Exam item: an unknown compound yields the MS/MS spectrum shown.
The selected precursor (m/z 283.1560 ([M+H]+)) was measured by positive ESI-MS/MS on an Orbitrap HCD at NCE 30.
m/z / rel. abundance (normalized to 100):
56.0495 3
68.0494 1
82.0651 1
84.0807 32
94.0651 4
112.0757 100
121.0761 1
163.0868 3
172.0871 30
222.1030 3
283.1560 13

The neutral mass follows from [M+H]+ as 283.1560 - 1.0073 = 282.1487 Da.
10 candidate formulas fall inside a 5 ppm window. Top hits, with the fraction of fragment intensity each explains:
C13H19FN4O2 -1.7 ppm, 83%
C16H18N4O +2.3 ppm, 100%
C14H23N2O2P -3.5 ppm, 82%
C8H22N6O3S +4.7 ppm, 95%
Going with C16H18N4O here - most fragments fit it, +2.3 ppm off, RDBE 10.
Taking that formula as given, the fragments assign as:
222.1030 C14H12N3+, loss of C2H7NO
172.0871 C10H10N3+, loss of C6H9NO
112.0757 C6H10NO+, loss of C10H9N3
94.0651 C6H8N+, loss of C10H11N3O
84.0807 C5H10N+, loss of C11H9N3O; tetrahydropyridinium (piperidine type)
56.0495 C3H6N+, loss of C13H13N3O
Product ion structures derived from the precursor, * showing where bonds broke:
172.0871 *Nc1cnc(-c2ccccc2)nc1
112.0757 *C(=O)C1CCNCC1
84.0807 *C1CCNCC1
Thus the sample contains N-(2-phenylpyrimidin-5-yl)piperidine-4-carboxamide (C16H18N4O), drawn as O=C(Nc1cnc(-c2ccccc2)nc1)C1CCNCC1.
